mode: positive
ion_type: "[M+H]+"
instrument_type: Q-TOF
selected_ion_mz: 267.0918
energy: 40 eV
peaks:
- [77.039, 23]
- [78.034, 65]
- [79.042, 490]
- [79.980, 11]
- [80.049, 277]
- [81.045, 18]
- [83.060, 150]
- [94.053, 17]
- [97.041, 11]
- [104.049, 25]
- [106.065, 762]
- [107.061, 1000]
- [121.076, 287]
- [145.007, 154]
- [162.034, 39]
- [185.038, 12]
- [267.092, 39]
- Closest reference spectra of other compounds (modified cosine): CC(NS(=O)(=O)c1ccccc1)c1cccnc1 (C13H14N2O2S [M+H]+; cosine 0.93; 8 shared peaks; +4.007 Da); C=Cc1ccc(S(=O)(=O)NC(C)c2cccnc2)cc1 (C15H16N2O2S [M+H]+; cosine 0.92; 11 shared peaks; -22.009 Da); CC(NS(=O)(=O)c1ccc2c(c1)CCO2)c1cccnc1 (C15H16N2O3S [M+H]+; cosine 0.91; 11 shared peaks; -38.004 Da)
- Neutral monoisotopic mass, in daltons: 266.0837
- Neutral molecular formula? C11H14N4O2S
- Loss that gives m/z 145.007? C7H10N2
- Best-matching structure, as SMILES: CC(NS(=O)(=O)c1cnn(C)c1)c1cccnc1
- Name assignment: 1-methyl-N-[1-(pyridin-3-yl)ethyl]-1H-pyrazole-4-sulfonamide
